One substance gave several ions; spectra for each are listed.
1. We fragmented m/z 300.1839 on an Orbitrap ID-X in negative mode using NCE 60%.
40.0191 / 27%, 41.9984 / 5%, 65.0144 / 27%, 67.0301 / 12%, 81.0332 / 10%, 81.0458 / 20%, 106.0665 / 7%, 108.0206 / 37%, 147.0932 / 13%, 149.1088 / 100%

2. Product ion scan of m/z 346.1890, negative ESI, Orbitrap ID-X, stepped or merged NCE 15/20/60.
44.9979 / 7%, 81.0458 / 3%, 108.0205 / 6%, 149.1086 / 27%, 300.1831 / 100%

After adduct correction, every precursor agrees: 301.1912 from 300.1839 as [M-H]-, 301.1908 from 346.1890 as [M+HCOO]-.
What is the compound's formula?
C16H23N5O
Assign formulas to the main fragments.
from the [M+HCOO]- precursor, 300.1831 C16H22N5O-, 149.1086 C9H13N2-, 108.0205 C4H2N3O-
SMILES:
CC(C)n1cc(NC(=O)c2cc(C3CCCCC3)[nH]n2)cn1
Molecule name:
3-cyclohexyl-N-[1-(propan-2-yl)-1H-pyrazol-4-yl]-1H-pyrazole-5-carboxamide
